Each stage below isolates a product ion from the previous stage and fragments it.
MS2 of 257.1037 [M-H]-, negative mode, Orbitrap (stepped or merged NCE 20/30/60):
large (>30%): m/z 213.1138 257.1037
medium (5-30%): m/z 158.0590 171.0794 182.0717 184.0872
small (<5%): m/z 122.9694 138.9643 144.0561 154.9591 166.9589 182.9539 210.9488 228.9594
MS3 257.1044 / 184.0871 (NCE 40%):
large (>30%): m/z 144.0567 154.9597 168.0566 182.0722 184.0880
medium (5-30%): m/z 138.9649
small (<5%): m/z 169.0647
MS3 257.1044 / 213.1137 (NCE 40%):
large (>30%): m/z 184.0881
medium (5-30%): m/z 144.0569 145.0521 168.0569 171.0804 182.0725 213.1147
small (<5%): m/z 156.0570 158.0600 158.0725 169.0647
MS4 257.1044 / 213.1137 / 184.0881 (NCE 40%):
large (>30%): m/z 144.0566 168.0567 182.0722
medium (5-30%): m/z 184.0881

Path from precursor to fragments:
C13H13N4O2-, minus C2H3NO2 gives C11H10N3-
C13H13N4O2-, minus CO2 gives C12H13N4-, minus CH3N gives C11H10N3-
Provide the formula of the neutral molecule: C13H14N4O2. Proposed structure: O=C(O)C1CCN(c2ccc3nccnc3n2)CC1.
